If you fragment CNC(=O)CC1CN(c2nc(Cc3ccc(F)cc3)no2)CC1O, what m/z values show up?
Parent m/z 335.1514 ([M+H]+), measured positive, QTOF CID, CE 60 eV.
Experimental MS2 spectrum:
80.051 3
82.066 2
83.030 16
109.046 100
135.049 5
